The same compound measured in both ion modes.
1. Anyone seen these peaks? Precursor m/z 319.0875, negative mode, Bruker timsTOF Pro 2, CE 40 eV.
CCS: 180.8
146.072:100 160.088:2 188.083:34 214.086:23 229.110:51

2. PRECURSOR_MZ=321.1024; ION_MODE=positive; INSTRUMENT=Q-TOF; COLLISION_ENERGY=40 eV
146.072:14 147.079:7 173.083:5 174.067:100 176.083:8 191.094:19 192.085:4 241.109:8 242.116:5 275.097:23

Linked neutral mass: 320.0948 from 319.0875 as [M-H]-; 320.0951 from 321.1024 as [M+H]+
What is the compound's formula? C14H16N4O3S. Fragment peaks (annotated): from the [M+H]+ precursor, 275.097 C13H15N4OS+; 191.094 C9H11N4O+; 176.083 C9H10N3O+; 174.067 C9H8N3O+; 146.072 C8H8N3+. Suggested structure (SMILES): Cc1nn(C)c2ncc(C(=O)NC3(C(=O)O)CCSC3)cc12.
